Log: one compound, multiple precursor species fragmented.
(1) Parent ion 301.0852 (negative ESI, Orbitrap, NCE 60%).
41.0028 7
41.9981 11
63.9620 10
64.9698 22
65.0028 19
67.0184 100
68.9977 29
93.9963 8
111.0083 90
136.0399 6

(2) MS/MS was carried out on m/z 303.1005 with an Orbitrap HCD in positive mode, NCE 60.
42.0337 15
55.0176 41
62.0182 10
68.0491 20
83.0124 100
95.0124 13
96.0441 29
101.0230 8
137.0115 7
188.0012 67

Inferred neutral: 302.0925 from 301.0852 as [M-H]-; 302.0932 from 303.1005 as [M+H]+
1. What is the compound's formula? C12H18N2O5S
2. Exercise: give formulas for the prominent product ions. from the [M+H]+ precursor, 188.0012 C6H6NO4S+; 96.0441 C5H6NO+; 83.0124 C4H3O2+; 68.0491 C4H6N+; 55.0176 C3H3O+
3. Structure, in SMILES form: CCC1COCCN1C(=O)c1coc(S(=O)(=O)NC)c1
